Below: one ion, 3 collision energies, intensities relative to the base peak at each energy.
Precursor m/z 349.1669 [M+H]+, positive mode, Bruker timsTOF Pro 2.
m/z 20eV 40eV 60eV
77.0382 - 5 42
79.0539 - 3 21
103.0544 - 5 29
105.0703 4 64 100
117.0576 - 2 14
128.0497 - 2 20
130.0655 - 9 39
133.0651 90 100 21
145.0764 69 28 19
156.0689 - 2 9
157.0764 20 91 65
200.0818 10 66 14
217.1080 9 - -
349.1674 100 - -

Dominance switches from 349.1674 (C20H21N4O2+) to 105.0703 (C8H9+) across the collision energy range.
FRAGMENTS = 200.0818 C11H10N3O+; 157.0764 C10H9N2+; 145.0764 C9H9N2+; 133.0651 C9H9O+; 130.0655 C9H8N+; 128.0497 C9H6N+; 117.0576 C8H7N+; 105.0703 C8H9+
FORMULA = C20H20N4O2
SMILES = O=C(NCc1cnn(-c2ccccc2)c1)NC1CCOc2ccccc21
